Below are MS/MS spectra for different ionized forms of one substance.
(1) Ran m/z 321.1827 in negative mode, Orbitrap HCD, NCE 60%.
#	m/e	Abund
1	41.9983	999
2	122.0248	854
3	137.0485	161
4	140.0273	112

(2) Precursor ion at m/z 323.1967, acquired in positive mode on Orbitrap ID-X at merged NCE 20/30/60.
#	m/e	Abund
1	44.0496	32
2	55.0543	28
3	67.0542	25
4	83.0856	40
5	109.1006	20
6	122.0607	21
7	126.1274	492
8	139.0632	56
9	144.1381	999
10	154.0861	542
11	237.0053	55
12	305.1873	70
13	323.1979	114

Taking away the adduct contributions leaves 322.1900 from 321.1827 as [M-H]-; 322.1894 from 323.1967 as [M+H]+.
Q: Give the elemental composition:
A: C17H26N2O4
Q: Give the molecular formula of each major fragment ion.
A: from the [M+H]+ precursor, 154.0861 C8H12NO2+; 144.1381 C8H18NO+; 139.0632 C7H9NO2+; 126.1274 C8H16N+; 83.0856 C6H11+
Q: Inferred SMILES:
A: COc1ccc(NC(=O)NCC(O)C2CCCCC2)c(OC)c1
